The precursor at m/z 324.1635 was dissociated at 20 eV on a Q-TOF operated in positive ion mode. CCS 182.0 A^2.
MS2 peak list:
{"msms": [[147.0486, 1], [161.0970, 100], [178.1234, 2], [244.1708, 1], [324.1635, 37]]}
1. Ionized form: [M+H]+
2. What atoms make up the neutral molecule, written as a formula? C17H25NO3S
3. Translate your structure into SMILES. N(CC1(CS(C)(=O)=O)CC1)C(=O)c1ccc(C(C)(C)C)cc1
